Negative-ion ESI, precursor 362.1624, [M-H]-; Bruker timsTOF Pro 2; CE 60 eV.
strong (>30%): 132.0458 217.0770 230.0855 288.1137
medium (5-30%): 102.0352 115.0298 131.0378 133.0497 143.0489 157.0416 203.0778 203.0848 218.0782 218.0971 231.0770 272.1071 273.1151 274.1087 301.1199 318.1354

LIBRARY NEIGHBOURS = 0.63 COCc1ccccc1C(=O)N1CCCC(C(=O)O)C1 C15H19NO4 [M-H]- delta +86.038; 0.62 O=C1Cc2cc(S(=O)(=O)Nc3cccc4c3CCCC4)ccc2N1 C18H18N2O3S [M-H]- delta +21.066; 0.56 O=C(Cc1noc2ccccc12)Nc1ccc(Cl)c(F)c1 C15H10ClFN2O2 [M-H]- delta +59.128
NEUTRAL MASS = 363.1695
FORMULA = C20H21N5O2
FRAGMENTS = 318.1354 C18H16N5O-; 274.1087 C16H12N5-; 273.1151 C17H13N4-; 217.0770 C15H9N2-; 157.0416 C9H5N2O-; 143.0489 C10H7O-; 132.0458 C8H6NO-; 102.0352 C7H4N-
NAME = N-ethyl-4-methyl-3-[4-(1-methyl-1H-1,2,4-triazol-3-yl)benzamido]benzamide
SMILES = c1(C)ccc(C(=O)NCC)cc1NC(=O)c1ccc(-c2ncn(C)n2)cc1
